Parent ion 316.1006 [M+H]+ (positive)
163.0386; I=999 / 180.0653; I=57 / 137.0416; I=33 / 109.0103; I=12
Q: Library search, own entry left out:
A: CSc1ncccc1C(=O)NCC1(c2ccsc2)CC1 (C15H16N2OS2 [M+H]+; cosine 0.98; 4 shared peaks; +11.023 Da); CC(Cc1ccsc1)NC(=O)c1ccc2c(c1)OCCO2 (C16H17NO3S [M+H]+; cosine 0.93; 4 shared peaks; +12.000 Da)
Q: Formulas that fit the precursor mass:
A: C10H23ClN3O2PS (-1.2 ppm), C17H17NO3S (+1.3 ppm), C13H16F2N3O2P (-4.7 ppm); 23 CHNOPSFCl formulas within 5 ppm
Q: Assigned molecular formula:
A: C17H17NO3S
Q: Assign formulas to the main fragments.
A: 180.0653 C9H10NO3+; 163.0386 C9H7O3+; 137.0416 C8H9S+
Q: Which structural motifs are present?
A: amide; benzene ring; thiophene
Q: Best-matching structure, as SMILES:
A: O=C(NCC1(c2ccsc2)CC1)c1cccc2c1OCCO2
Q: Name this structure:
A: N-{[1-(thiophen-3-yl)cyclopropyl]methyl}-2,3-dihydro-1,4-benzodioxine-5-carboxamide
Q: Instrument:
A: Orbitrap ID-X
Q: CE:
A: 30% (normalized)
